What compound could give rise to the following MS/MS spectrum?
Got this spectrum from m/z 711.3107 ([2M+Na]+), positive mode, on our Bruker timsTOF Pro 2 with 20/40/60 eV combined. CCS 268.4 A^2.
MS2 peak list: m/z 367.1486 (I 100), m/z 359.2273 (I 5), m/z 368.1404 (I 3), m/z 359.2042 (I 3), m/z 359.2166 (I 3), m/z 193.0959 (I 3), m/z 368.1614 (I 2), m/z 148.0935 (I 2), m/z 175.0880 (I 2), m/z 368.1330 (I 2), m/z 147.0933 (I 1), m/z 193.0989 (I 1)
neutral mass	344.1597
precursor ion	C32H40N12NaO6+
formula	C16H20N6O3
rdbe	10
groups	amide, lactam, piperazine, pyrazole, pyrimidine
smiles	n1ccc(C(=O)N2CCN(CC)C(=O)C2(C)C)n2ncc(C(N)=O)c12
name	7-(4-ethyl-2,2-dimethyl-3-oxopiperazine-1-carbonyl)pyrazolo[1,5-a]pyrimidine-3-carboxamide
